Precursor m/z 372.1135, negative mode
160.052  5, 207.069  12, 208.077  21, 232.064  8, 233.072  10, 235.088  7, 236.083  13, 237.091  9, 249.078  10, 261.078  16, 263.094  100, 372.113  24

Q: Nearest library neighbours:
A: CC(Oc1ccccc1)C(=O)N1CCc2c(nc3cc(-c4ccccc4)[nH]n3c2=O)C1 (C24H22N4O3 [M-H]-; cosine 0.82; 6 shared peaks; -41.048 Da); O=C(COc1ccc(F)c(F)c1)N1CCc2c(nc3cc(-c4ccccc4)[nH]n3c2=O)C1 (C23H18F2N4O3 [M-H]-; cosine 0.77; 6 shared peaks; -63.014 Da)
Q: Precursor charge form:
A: [M-H]-
Q: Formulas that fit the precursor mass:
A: C17H19N5O3S (-0.2 ppm), C12H26Cl2N5O2P (+1.8 ppm), C10H13F6N9 (+2.6 ppm), C12H22F3N5OS2 (-2.7 ppm); 49 CHNOPSFCl formulas within 5 ppm
Q: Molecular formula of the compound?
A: C17H19N5O3S
Q: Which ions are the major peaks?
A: 263.094 C15H11N4O-, 249.078 C14H9N4O-, 236.083 C14H10N3O-, 235.088 C15H11N2O-, 233.072 C15H9N2O-, 160.052 C8H6N3O-
Q: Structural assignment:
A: CN(C)S(=O)(=O)N1CCc2c(nc3cc(-c4ccccc4)[nH]n3c2=O)C1
Q: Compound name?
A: N~6~,N~6~-DIMETHYL-9-OXO-2-PHENYL-5,7,8,9-TETRAHYDROPYRAZOLO[1,5-A]PYRIDO[3,4-D]PYRIMIDINE-6(1H)-SULFONAMIDE
Q: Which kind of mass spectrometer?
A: Orbitrap ID-X, MSn scans merged into one pseudo-MS2
Q: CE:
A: merged NCE 20/40/60
